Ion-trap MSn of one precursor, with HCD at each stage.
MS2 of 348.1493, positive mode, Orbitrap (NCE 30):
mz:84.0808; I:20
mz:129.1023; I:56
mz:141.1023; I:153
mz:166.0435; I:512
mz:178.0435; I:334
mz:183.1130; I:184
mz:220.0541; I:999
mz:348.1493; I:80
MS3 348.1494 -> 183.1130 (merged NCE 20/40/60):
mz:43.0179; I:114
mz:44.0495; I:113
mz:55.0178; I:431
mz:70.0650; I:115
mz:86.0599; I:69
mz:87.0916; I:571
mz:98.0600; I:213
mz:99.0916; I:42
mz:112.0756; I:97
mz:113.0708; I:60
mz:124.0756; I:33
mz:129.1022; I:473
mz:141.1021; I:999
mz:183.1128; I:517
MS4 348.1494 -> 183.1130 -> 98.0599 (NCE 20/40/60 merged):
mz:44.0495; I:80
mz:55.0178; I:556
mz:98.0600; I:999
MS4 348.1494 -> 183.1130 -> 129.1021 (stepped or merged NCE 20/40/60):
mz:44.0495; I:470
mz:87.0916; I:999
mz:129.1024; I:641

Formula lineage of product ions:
C16H22N5O2S+ -(C7H7N3S)-> C9H15N2O2+ -(C4H7NO)-> C5H8NO+
C16H22N5O2S+ -(C7H7N3S)-> C9H15N2O2+ -(C3H2O)-> C6H13N2O+
How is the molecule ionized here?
[M+H]+
Top-ranked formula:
C16H21N5O2S
Q: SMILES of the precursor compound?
CC(=O)N1CCN(C(=O)CCNc2ncnc3scc(C)c23)CC1
